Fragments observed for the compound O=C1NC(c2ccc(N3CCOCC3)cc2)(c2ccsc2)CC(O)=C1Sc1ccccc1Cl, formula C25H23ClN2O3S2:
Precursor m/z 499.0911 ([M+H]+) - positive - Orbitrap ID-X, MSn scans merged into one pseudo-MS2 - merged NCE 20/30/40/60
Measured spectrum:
30-100%: 482.064 [C25H21ClNO3S2+], 298.090 [C17H16NO2S+], 253.056, 190.086, 142.972 [C6H4ClS+], 108.003 [C6H4S+]
5-30%: 339.092, 311.098, 210.962 [C9H4ClO2S+], 154.972 [C7H4ClS+], 138.994, 110.990
